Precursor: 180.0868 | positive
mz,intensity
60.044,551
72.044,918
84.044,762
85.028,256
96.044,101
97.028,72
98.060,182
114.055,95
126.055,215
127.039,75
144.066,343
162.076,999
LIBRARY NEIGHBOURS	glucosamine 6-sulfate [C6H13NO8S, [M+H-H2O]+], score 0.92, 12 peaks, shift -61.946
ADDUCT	[M+H]+
FORMULA	C6H13NO5
CLASS	Carbohydrates and carbohydrate conjugates
NP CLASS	Carbohydrates / Aminosugars and aminoglycosides / Aminosugars
SMILES	C(N)(C=O)C(O)C(O)C(O)CO
REPORTED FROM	Escherichia coli
INSTRUMENT	Orbitrap ID-X
COLLISION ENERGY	20% (normalized)
